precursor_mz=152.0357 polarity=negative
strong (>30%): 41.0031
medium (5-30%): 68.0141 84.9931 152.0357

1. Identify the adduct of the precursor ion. [M-H]-
2. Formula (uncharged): C7H7NO3
3. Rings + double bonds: 5
4. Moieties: carboxylic acid
5. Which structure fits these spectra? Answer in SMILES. O=C(O)c1conc1C1CC1
6. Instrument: Orbitrap ID-X
7. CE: NCE 15
